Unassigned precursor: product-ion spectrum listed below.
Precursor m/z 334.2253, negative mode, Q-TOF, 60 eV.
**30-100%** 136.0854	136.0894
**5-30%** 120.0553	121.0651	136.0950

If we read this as [M-H]-, the neutral should be 334.2253 + 1.0073 = 335.2326 Da.
11 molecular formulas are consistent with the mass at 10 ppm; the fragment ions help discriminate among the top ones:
C17H29N5O2 +1.3 ppm, 100%
C14H30FN5O3 -2.1 ppm, 87%
C14H33N5O2S -8.7 ppm, 87%
Record: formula C17H29N5O2; mass accuracy +1.3 ppm; RDBE 6; chosen by fragment support.
Sub-formulas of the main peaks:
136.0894 C7H10N3-, loss of C10H18N2O2
121.0651 C8H9O-, loss of C9H19N5O
120.0553 C6H6N3-, loss of C11H22N2O2
Fragmentation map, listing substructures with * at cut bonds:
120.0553 *Cn1c(*)nnc1C(C)C
Candidate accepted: CC(C)c1nnc2n1CCN(C(=O)NCC1CC(C)(C)CO1)C2C, C17H29N5O2.
